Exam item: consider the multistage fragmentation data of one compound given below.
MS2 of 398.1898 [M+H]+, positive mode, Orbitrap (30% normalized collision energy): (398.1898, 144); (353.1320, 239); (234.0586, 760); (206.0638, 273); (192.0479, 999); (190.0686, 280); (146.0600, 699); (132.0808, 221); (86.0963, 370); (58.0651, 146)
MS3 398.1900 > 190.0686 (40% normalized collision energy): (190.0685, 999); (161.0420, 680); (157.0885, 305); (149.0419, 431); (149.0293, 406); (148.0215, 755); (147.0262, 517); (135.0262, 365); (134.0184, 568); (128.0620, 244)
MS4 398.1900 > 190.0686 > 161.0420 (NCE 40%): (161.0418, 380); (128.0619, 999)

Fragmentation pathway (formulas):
C22H28N3O2S+ -(C11H16N2O2)-> C11H12NS+ -(CH3N)-> C10H9S+
Q: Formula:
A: C22H27N3O2S
Q: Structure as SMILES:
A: CCNC(C)CNC(=O)c1ccccc1SCC(=O)N1CCc2ccccc21
